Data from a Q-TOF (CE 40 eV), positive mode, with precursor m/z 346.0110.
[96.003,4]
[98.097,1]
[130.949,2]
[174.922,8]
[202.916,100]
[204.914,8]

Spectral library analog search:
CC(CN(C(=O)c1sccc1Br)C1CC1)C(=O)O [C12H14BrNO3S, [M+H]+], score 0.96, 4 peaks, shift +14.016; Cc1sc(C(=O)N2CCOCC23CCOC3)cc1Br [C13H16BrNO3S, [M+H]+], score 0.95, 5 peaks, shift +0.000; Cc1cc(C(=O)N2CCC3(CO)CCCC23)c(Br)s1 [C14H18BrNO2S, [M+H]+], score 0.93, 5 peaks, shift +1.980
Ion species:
[M+H]+
Formula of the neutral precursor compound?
C13H16BrNO3S
Main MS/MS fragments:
202.916 C6H4BrOS+, 174.922 C5H4BrS+, 96.003 C5H4S+
Suggested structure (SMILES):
Cc1cc(C(=O)N2CC(C(=O)O)CCC2C)c(Br)s1
